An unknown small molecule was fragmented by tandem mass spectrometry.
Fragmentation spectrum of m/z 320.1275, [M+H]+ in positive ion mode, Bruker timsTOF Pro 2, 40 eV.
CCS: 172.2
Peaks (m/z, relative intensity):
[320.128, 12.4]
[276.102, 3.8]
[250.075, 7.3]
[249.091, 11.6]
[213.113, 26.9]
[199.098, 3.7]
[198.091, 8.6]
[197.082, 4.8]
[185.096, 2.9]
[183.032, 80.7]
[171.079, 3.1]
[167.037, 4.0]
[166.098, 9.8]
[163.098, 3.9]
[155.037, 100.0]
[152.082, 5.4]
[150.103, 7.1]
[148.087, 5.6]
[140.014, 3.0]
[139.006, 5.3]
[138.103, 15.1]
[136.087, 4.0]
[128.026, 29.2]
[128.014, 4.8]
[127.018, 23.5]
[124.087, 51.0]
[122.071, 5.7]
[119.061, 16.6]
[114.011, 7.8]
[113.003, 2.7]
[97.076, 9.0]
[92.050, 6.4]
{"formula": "C15H18ClN5O", "rdbe": "9", "smiles": "c1nccc(N2CCOC(c3ccnc(N(C)C)n3)C2)c1Cl", "name": "4-[4-(3-chloropyridin-4-yl)morpholin-2-yl]-N,N-dimethylpyrimidin-2-amine"}
